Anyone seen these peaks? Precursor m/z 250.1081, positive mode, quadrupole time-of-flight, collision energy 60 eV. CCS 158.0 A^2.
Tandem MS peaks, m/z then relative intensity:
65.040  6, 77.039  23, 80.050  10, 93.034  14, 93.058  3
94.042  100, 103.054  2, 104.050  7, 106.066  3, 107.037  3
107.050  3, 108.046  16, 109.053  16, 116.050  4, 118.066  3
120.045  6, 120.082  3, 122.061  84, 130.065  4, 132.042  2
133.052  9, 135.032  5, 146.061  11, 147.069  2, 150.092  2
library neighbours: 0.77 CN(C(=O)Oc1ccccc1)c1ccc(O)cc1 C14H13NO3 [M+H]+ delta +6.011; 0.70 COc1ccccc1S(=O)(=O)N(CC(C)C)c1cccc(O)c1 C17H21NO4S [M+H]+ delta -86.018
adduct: [M+H]+
formula: C13H15NO4
fragments: 122.061 C7H8NO+, 94.042 C6H6O+, 77.039 C6H5+
diagnostic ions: 77.039 = phenyl
smiles: CCOc1ccc(N2CC(C(=O)O)CC2=O)cc1
